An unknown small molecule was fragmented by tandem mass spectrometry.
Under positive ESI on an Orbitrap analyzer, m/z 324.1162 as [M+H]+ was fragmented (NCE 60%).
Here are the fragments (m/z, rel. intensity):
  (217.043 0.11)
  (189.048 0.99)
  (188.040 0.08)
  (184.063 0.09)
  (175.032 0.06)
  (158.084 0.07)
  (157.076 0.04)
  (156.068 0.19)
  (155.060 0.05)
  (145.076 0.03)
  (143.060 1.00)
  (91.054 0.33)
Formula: C18H17N3OS
Smiles: Cc1nc2ccccc2nc1SCC(=O)NCc1ccccc1
